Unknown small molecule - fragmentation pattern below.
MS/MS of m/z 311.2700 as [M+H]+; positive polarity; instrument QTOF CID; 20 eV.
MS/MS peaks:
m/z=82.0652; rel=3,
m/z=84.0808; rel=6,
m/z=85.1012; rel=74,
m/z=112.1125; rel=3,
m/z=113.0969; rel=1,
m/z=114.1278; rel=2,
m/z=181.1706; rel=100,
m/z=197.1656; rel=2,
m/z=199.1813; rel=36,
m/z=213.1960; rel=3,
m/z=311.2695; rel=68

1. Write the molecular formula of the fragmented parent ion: C18H35N2O2+
2. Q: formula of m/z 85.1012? C6H13+
3. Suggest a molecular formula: C18H34N2O2
4. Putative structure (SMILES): CC(C)CCC(=O)NCC1CCN(C(=O)C(C)(C)C(C)C)C1
5. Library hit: 4-methyl-N-{[1-(2,2,3-trimethylbutanoyl)pyrrolidin-3-yl]methyl}pentanamide
